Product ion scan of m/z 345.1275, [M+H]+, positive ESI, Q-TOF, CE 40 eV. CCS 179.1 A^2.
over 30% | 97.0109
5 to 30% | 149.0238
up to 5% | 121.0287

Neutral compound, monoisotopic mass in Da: 344.1195
Formulas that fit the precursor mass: C18H20N2O3S (+2.2 ppm), C9H21ClN6O6 (-2.6 ppm), C16H25O4PS (-2.6 ppm), C14H20N2O8 (-5.1 ppm), C17H19F3O4 (-9.6 ppm); 81 CHNOPSFCl formulas within 10 ppm
Formula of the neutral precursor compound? C18H20N2O3S
SMILES: c12ccc(C(=O)N3CCCN(Cc4cccs4)CC3)cc1OCO2
Which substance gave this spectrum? 1-(1,3-dioxaindane-5-carbonyl)-4-[(thiophen-2-yl)methyl]-1,4-diazepane
